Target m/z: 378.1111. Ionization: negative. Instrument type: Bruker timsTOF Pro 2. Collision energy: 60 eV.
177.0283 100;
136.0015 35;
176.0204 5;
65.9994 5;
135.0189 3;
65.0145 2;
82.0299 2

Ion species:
[M-H]-
Formulas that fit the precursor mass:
C15H20F3N3O3S (+1.7 ppm), C21H21N3S2 (+1.8 ppm), C12H22ClN7O3S (-2.5 ppm), C13H27Cl2NO7 (+5.1 ppm); 126 CHNOPSFCl formulas within 10 ppm
What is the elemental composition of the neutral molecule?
C15H20F3N3O3S
What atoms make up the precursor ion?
C15H19F3N3O3S-
What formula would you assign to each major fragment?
177.0283 C6H4F3N2O-
What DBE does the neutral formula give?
6
Report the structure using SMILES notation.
FC(F)(F)c1cc(O)nc(CS(=O)CC(=O)N(C)C2CCCCC2)n1
